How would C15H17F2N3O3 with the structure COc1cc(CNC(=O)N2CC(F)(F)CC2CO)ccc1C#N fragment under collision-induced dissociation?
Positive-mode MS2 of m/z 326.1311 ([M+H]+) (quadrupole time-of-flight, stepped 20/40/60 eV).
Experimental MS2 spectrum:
73.045 3
74.040 6
80.049 14
89.039 3
100.056 16
116.050 2
118.066 5
120.062 46
138.073 100
146.061 12
326.131 9
CCS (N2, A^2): 182.8
